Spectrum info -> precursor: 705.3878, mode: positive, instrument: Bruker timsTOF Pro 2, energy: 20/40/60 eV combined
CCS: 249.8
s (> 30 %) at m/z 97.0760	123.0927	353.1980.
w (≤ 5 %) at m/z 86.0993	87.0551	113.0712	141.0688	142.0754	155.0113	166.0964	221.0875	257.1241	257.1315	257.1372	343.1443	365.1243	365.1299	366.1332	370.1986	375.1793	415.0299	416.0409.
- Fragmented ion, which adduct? [2M+H]+
- Formula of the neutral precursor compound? C20H24N4O2
- In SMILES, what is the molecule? c1nn(C)c(C)c1C(C)NC(=O)NCCOc1ccc2ccccc2c1
